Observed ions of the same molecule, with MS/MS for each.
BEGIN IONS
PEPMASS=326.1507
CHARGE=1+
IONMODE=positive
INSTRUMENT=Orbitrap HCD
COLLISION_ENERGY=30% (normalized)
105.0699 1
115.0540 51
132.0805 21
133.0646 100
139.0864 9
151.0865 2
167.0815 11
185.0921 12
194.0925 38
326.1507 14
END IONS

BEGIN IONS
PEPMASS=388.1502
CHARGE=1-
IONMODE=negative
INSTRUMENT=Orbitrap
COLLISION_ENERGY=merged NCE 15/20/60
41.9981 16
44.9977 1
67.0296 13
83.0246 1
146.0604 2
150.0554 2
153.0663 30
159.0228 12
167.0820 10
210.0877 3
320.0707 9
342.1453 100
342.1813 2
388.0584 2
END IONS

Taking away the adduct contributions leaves 343.1540 from 326.1507 as [M+H-H2O]+, 343.1520 from 388.1502 as [M+HCOO]-.
Formula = C18H21N3O4
Fragments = from the [M+HCOO]- precursor, 342.1453 C18H20N3O4-, 167.0820 C8H11N2O2-, 153.0663 C7H9N2O2-, 67.0296 C3H3N2-, 41.9981 CNO-
Smiles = O=C(CN1C(=O)NC2(CCCC2)C1=O)NC1c2ccccc2CC1O
